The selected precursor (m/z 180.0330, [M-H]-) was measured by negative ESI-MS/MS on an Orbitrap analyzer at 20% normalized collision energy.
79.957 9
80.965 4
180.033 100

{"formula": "C5H11NO4S", "smiles": "CC(=O)NCCCS(=O)(=O)O", "name": "Acamprosate"}
